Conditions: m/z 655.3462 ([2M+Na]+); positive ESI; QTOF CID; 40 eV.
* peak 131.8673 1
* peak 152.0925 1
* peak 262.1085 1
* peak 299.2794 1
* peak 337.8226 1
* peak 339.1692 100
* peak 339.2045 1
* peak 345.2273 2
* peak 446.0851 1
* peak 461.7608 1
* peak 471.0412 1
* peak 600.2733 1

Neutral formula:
C18H24N2O3
